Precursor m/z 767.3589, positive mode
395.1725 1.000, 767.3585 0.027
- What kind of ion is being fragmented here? [2M+Na]+
- Formula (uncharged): C24H24N2O2
- Top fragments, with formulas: 395.1725 C24H24N2NaO2+
- Instrument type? Bruker timsTOF Pro 2
- Energy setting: 20 eV
- CCS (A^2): 281.1
